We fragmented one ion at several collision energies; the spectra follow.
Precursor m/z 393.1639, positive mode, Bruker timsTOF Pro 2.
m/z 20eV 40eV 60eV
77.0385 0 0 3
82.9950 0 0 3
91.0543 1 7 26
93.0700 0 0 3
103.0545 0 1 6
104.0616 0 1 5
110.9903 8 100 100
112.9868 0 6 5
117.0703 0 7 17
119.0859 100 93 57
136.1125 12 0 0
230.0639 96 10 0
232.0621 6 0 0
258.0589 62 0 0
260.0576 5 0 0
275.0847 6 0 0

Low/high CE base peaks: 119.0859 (C9H11+) / 110.9903 (C5H3OS+).
{"adduct": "[M+H]+", "fragments": "258.0589 C14H12NO2S+; 230.0639 C13H12NOS+; 136.1125 C9H14N+; 119.0859 C9H11+; 117.0703 C9H9+; 110.9903 C5H3OS+; 91.0543 C7H7+", "formula": "C23H24N2O2S", "name": "N-[(1S)-1-(3-methylphenyl)ethyl]-3-phenyl-2-[(thiophen-2-yl)formamido]propanamide", "smiles": "Cc1cccc(C(C)NC(=O)C(Cc2ccccc2)NC(=O)c2cccs2)c1"}
